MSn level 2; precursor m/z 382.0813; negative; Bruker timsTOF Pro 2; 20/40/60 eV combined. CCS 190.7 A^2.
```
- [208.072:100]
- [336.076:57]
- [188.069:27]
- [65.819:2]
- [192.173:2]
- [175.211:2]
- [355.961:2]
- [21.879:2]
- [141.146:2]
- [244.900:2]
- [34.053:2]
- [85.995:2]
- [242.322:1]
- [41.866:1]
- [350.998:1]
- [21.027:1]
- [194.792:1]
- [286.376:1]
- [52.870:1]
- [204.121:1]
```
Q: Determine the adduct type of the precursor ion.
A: [M+HCOO]-
Q: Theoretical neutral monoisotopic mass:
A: 337.0829
Q: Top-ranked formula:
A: C15H16ClN3O4
Q: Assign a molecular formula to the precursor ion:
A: C16H17ClN3O6-
Q: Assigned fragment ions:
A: 336.076 C15H15ClN3O4-, 208.072 C9H10N3O3-
Q: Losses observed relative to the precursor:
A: CH2O2 (formic acid from the adduct) to 336.076
Q: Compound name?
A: 1-[(2R,4S)-2-{3-[(4-chlorophenoxy)methyl]-1,2,4-oxadiazol-5-yl}-4-hydroxypyrrolidin-1-yl]ethan-1-one
Q: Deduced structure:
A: CC(=O)N1CC(O)CC1c1nc(COc2ccc(Cl)cc2)no1
